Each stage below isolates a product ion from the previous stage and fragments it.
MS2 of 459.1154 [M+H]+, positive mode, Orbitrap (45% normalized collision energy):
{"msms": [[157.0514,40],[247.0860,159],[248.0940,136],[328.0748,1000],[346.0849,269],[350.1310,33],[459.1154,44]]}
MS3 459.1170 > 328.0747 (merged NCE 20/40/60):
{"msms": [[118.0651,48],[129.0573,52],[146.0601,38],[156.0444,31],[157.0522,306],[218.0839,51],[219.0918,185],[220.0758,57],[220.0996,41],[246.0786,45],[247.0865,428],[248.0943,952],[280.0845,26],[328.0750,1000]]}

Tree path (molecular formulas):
C21H23N4O4S2+ -(C5H9NOS)-> C16H14N3O3S+
What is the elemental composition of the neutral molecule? C21H22N4O4S2
Structure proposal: COc1cccc2c(Nc3ccc(S(N)(=O)=O)cc3)cc(C(=O)N3CCSCC3)nc12
What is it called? 4-{[8-METHOXY-2-(THIOMORPHOLINE-4-CARBONYL)QUINOLIN-4-YL]AMINO}BENZENE-1-SULFONAMIDE
